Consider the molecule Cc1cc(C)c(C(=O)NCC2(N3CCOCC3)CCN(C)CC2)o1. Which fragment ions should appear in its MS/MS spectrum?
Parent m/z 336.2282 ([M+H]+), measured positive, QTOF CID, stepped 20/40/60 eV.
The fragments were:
95.073 (2),
110.097 (26),
123.045 (100),
206.118 (16),
249.160 (91),
336.228 (15)
Ion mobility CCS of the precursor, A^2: 181.1
